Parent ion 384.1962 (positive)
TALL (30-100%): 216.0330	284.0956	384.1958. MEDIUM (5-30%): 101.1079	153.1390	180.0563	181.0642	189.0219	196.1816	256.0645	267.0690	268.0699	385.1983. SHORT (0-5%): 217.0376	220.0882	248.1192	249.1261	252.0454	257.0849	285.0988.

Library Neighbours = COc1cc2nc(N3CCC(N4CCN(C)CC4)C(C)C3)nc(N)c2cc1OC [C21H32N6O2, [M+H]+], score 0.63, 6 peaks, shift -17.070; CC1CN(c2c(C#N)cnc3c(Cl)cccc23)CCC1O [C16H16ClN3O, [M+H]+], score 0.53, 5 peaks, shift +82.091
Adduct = [M+H]+
Formula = C21H26ClN5
Name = 8-chloro-4-[3-methyl-4-(4-methylpiperazin-1-yl)piperidin-1-yl]quinoline-3-carbonitrile
Smiles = CC1CN(c2c(C#N)cnc3c(Cl)cccc23)CCC1N1CCN(C)CC1
Instrument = Bruker timsTOF Pro 2
Collision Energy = stepped 20/40/60 eV
Ccs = 191.6
